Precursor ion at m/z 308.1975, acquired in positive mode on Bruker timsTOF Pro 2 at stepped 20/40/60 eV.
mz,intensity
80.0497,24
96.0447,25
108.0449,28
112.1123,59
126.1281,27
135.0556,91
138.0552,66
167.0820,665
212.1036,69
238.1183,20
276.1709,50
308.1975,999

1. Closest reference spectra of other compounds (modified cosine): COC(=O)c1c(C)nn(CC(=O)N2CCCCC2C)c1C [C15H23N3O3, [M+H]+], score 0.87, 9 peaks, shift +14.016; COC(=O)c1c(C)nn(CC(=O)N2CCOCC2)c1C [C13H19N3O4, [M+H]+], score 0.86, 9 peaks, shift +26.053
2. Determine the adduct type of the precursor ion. [M+H]+
3. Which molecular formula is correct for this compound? C16H25N3O3
4. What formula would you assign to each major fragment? 212.1036 C9H14N3O3+, 167.0820 C8H11N2O2+, 135.0556 C7H7N2O+
5. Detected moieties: ester, amide, methoxy, piperidine, pyrazole
6. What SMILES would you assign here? CC1CCCC(C)N1C(=O)Cn1nc(C)c(C(=O)OC)c1C
7. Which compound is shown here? methyl 1-[2-(2,6-dimethylpiperidin-1-yl)-2-oxoethyl]-3,5-dimethyl-1H-pyrazole-4-carboxylate
